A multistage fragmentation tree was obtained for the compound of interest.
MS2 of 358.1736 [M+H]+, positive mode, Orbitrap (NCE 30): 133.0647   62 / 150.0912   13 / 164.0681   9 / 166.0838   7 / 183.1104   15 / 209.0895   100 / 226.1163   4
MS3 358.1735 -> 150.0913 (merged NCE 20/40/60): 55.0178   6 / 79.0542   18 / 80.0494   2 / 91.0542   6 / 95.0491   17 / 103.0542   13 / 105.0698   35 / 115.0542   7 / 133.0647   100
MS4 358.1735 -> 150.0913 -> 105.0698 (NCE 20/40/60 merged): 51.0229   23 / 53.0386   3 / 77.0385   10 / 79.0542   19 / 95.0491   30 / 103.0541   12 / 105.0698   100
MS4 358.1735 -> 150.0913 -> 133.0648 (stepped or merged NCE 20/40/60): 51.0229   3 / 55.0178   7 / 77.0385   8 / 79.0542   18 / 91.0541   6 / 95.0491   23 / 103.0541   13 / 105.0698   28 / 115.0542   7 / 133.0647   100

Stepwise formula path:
C17H23F3N3O2+ -(C8H11F3N2O)-> C9H12NO+ -(CH3NO)-> C8H9+
C17H23F3N3O2+ -(C8H11F3N2O)-> C9H12NO+ -(H3N)-> C9H9O+
{"formula": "C17H22F3N3O2", "smiles": "O=C(NCC1CCN(CC(F)(F)F)C1)NC1c2ccccc2CC1O"}
